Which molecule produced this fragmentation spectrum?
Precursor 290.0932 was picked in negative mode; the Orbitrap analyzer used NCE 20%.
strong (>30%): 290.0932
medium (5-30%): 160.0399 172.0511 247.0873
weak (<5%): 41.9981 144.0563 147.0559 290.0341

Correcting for [M-H]-, the parent compound comes out at 290.0932 + 1.0073 = 291.1005 Da.
With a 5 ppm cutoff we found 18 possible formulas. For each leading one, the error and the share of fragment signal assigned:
C17H13N3O2 -1.0 ppm, 100%
C8H15FN7O2P -1.4 ppm, 100%
C10H18F4NO2P -2.2 ppm, 85%
C11H18ClF4NO -2.8 ppm, 85%
C14H14FN3O3 -5.0 ppm, 76%
Result: C17H13N3O2 (-1.0 ppm, RDBE 13). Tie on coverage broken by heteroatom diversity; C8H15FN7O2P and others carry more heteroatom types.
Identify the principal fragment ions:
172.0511 C9H6N3O-, loss of C8H6O
160.0399 C9H6NO2-, loss of C8H6N2
The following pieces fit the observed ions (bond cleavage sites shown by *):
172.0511 *C(=O)NCc1nc2ccccc2[nH]1
160.0399 *NC(=O)c1coc2ccccc12
Output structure O=C(NCc1nc2ccccc2[nH]1)c1coc2ccccc12, formula C17H13N3O2.
